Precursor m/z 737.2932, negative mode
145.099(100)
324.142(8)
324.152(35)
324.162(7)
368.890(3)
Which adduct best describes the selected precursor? [2M-H]-
What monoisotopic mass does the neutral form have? 369.1500
Which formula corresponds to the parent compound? C17H21F2N3O4
What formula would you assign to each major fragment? 145.099 C6H13N2O2-
Give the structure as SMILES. CN(C)CCN(CC(=O)O)C(=O)C1CCN(c2ccc(F)c(F)c2)C1=O
Which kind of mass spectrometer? Bruker timsTOF Pro 2
Energy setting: 60 eV
Collision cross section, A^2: 268.6
